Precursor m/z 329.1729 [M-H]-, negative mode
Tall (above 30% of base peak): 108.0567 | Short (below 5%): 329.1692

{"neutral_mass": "330.1804", "formula": "C16H22N6O2", "name": "1-(2-methylpyrimidin-4-yl)-3-[(2R,3S)-2-(1,3,5-trimethyl-1H-pyrazol-4-yl)oxolan-3-yl]urea", "smiles": "C(=O)(Nc1ccnc(C)n1)NC1CCOC1c1c(C)nn(C)c1C", "instrument": "Bruker timsTOF Pro 2", "collision_energy": "20 eV", "ccs": "181.9"}
